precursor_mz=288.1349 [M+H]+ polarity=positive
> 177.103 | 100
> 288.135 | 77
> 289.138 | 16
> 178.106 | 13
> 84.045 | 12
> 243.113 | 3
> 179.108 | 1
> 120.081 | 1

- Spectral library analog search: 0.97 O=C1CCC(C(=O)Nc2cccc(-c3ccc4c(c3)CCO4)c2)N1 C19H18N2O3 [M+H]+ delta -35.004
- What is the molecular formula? C15H17N3O3
- Assign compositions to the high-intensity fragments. 243.113 C14H15N2O2+, 177.103 C10H13N2O+, 84.045 C4H6NO+
- Output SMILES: CN1CCc2ccc(NC(=O)C3CCC(=O)N3)cc2C1=O
- Which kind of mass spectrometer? Bruker timsTOF Pro 2
- Collision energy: 20 eV
- CCS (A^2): 162.6
